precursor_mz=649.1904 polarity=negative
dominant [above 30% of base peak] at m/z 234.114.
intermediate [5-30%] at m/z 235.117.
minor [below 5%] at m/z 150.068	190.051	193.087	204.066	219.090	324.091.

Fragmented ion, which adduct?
[2M-H]-
Neutral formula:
C15H19NO5S
Main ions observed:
234.114 C13H16NO3-; 150.068 C9H10O2-
Annotation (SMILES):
CCOc1cc(C(=O)NC2(C(=O)O)CCSC2)ccc1OC
Which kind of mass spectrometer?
Bruker timsTOF Pro 2
Which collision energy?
60 eV
CCS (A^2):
243.8
